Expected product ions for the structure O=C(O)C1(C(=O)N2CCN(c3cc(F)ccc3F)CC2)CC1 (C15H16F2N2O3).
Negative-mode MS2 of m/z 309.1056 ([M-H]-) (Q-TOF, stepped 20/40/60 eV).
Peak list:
BIG PEAKS, 30-100%: 110.060 [C6H8NO-] 177.083 [C10H10FN2-]
MID-SIZE PEAKS, 5-30%: 83.049 [C5H7O-] 134.041 [C8H5FN-] 135.037 154.047 [C8H6F2N-] 219.094 [C12H12FN2O-] 245.109 [C14H14FN2O-]
